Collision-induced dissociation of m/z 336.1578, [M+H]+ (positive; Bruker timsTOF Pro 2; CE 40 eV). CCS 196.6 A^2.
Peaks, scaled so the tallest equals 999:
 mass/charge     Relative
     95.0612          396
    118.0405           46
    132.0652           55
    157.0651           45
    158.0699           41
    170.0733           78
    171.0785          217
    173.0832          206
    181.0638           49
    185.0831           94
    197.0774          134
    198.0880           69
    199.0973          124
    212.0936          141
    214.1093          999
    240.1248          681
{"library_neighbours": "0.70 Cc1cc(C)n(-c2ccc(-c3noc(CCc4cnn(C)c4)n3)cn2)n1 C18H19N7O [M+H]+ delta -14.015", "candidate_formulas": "C17H17N7O (+3.2 ppm), C21H21NO3 (-4.8 ppm), C12H23FN5O3P (-5.2 ppm); 44 CHNOPSFCl formulas within 10 ppm", "formula": "C17H17N7O", "fragments": "170.0733 C10H8N3+, 118.0405 C6H4N3+, 95.0612 C5H7N2+", "smiles": "Cc1cc(C)n(-c2ccc(-c3noc(C(C)n4ccnc4)n3)cn2)n1", "name": "2-(3,5-dimethyl-1H-pyrazol-1-yl)-5-{5-[1-(1H-imidazol-1-yl)ethyl]-1,2,4-oxadiazol-3-yl}pyridine"}
